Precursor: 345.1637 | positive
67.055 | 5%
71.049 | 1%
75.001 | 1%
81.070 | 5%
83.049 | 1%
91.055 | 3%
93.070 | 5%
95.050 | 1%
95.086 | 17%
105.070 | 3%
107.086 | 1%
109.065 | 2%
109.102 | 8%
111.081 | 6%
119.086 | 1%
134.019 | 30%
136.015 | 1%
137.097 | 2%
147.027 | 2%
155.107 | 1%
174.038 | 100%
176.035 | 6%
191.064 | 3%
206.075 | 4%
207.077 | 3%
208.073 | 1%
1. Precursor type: [M+H]+
2. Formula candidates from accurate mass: C10H26FN6O2PS (+1.3 ppm), C19H24N2O2S (+1.7 ppm), C11H21ClN10O (-7.0 ppm), C13H29ClN2O4S (+8.0 ppm), C15H28Cl2F2N2 (-9.7 ppm); 63 CHNOPSFCl formulas within 10 ppm
3. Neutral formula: C19H24N2O2S
4. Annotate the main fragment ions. 191.064 C10H11N2S+, 174.038 C10H8NS+, 111.081 C7H11O+, 109.102 C8H13+, 95.086 C7H11+, 93.070 C7H9+, 81.070 C6H9+, 67.055 C5H7+
5. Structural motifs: amide; benzene ring; thiazole
6. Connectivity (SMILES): CCC1CC(CC(=O)NCc2nc(-c3ccccc3)cs2)CCO1
7. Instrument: Bruker timsTOF Pro 2
8. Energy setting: 40 eV
9. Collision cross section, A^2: 184.2
